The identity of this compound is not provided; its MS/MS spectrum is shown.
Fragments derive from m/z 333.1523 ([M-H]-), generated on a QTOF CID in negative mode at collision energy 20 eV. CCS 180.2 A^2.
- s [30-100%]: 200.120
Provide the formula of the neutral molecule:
C17H20F2N4O
Notes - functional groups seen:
urea, benzene ring, piperidine, imidazole
Resolved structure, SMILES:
C1(F)(F)CC(NC(=O)N2CCC(c3nc4ccccc4[nH]3)CC2)C1
